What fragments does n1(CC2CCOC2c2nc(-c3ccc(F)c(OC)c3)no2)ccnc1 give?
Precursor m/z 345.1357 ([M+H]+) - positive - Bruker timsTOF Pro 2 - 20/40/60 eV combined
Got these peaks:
77.038 : 8.2 "C6H5+"; 95.029 : 14.4 "C6H4F+"; 110.017 : 8.8; 125.040 : 17.7 "C7H6FO+"; 179.062 : 100.0 "C9H8FN2O+"; 193.041 : 13.0 "C9H6FN2O2+"; 277.099 : 18.1 "C14H14FN2O3+"; 345.137 : 56.7 "C17H18FN4O3+"
Ion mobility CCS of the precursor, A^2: 179.2
